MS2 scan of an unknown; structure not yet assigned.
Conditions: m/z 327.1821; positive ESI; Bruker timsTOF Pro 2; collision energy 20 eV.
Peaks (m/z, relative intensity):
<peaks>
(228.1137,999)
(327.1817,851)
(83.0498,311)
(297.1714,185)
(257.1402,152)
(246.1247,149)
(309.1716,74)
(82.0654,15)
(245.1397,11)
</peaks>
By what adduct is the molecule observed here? [M+H]+
What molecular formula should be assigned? C18H22N4O2
Proposed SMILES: O=C(NC1C2COCC21)c1nc(C)n(-c2ccccc2C(C)C)n1
